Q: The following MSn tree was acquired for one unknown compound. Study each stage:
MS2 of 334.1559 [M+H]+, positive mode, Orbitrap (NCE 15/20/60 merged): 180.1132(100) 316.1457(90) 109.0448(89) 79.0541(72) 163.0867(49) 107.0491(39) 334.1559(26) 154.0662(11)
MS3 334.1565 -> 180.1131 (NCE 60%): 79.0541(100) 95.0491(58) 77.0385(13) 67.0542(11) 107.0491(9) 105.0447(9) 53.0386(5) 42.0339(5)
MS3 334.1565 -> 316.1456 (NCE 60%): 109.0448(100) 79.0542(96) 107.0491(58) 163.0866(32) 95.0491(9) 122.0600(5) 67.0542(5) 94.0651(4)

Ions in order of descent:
C17H21FN3O3+ -(C8H7FO2)-> C9H14N3O+
C17H21FN3O3+ -(H2O)-> C17H19FN3O2+
Suggest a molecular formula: C17H20FN3O3. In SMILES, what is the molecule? Cc1noc(C2CC(O)C(CNC(=O)Cc3ccc(F)cc3)C2)n1.
